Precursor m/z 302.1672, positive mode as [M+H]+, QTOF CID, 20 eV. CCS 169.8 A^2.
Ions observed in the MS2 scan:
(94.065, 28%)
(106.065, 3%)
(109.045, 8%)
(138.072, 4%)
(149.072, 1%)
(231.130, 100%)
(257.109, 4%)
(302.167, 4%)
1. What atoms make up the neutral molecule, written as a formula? C17H20FN3O
2. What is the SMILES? CCNC(=O)N(CCc1ccccn1)Cc1ccc(F)cc1
